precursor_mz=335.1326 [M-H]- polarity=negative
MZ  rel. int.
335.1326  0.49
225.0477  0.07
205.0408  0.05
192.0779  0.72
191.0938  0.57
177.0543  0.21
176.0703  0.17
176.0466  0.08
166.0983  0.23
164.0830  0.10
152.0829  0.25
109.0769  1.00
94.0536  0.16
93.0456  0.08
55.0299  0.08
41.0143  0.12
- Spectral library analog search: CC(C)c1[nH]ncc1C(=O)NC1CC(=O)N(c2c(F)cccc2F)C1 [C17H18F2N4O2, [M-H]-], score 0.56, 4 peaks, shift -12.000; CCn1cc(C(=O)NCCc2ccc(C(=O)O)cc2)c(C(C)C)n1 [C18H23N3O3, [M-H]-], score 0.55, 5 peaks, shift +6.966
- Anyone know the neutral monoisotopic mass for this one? 336.1398
- Candidate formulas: C16H18F2N4O2 (+0.3 ppm), C8H20ClF3N8O (-0.6 ppm), C10H20N6O7 (+1.6 ppm), C19H20N4S (-2.9 ppm), C12H25N4O3PS (+4.1 ppm); 29 CHNOPSFCl formulas within 5 ppm
- Elemental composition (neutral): C16H18F2N4O2
- Formula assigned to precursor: C16H17F2N4O2-
- What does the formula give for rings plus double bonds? 9
- Proposed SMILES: CCc1nc(N)n(CC(=O)NCc2ccc(F)cc2F)c(=O)c1C
- MS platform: Orbitrap ID-X, MSn scans merged into one pseudo-MS2
- CE: NCE 20/30/40/60 merged
